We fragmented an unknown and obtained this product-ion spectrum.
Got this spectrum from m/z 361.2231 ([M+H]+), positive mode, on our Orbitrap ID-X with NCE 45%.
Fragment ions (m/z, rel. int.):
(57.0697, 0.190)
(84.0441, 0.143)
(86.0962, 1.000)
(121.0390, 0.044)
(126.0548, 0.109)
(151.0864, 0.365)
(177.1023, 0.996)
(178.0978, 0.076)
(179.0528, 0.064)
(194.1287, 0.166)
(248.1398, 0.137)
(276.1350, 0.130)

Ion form [M+H]+; neutral M computed as 361.2231 - 1.0073 = 360.2158.
Q: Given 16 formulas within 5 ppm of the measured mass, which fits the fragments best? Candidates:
C19H28N4O3 -0.9 ppm, 98%
C12H28N10OS -2.8 ppm, 95%
C12H25FN10O2 +3.4 ppm, 94%
No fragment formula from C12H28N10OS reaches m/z 126.0548, yet C19H28N4O3 explains it as C6H8NO2+.
C19H28N4O3 is favoured by the fragmentation data (-0.9 ppm; RDBE 8).
Observed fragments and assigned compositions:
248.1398 C13H18N3O2+, loss of C6H11NO
194.1287 C10H16N3O+, loss of C9H13NO2
177.1023 C10H13N2O+, loss of C9H16N2O2
151.0864 C8H11N2O+, loss of C11H18N2O2
86.0962 C5H12N+, loss of C14H17N3O3
84.0441 C4H6NO+, loss of C15H23N3O2
57.0697 C4H9+, loss of C15H20N4O3; butyl cation
Fragment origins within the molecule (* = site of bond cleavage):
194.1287 *N1CCN(c2cc(OC)ccn2)CC1
177.1023 *CCN(CC*)c1cc(OC)ccn1
86.0962 *CN(*)CC(C)C
84.0441 *C1CC(=O)N(*)C1
Hence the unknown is COc1ccnc(N2CCN(C(=O)C3CC(=O)N(CC(C)C)C3)CC2)c1, corresponding to C19H28N4O3.
